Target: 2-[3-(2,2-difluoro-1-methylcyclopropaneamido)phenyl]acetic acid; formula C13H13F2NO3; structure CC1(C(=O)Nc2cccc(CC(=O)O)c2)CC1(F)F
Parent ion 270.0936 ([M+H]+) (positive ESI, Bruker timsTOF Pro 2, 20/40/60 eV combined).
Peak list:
TALL: 224.089 [C12H12F2NO+] | MEDIUM: 176.088, 174.093, 161.066, 156.082, 146.097, 131.075, 130.066 | SHORT: 250.089 [C13H13FNO3+], 222.093, 204.083, 202.087, 159.067 [C10H9NO+], 157.089 [C11H11N+], 146.059 [C9H8NO+], 132.045, 129.071, 128.060, 115.055, 77.040
